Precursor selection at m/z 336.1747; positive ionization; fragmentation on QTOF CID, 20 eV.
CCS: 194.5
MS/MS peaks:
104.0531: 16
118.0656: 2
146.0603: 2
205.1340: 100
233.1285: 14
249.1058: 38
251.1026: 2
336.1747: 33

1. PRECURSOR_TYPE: [M+H]+
2. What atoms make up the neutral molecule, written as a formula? C17H25N3O2S
3. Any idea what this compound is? 2-({4-[2-oxo-2-(thiomorpholin-4-yl)ethyl]phenyl}amino)-N-propylacetamide
4. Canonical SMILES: CCCNC(=O)CNc1ccc(CC(=O)N2CCSCC2)cc1
